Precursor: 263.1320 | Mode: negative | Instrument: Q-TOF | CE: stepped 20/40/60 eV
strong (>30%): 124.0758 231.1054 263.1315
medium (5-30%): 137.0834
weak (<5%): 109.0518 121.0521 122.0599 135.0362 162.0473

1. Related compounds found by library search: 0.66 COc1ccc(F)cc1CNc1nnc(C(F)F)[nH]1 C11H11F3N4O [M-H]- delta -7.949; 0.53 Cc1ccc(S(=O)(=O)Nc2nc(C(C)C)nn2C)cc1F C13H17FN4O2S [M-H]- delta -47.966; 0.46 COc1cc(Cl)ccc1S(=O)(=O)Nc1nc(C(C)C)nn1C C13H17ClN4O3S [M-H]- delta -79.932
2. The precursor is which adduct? [M-H]-
3. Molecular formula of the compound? C13H17FN4O
4. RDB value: 7
5. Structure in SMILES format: c1c(F)ccc(OC)c1CNc1nnc(C(C)C)[nH]1
